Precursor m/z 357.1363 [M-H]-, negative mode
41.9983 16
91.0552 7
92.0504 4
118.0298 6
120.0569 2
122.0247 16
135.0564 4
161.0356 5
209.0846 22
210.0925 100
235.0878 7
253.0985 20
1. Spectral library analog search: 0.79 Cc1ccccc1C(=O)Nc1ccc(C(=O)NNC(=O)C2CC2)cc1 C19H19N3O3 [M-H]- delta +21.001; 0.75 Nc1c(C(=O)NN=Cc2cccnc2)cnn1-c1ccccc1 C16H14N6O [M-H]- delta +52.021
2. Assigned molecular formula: C21H18N4O2
3. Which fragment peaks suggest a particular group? 41.9983 = cyanate
4. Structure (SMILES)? Cc1cccc(C(=O)Nc2ccc(C(=O)NN=Cc3cccnc3)cc2)c1
5. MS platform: Orbitrap ID-X
6. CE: NCE 45%
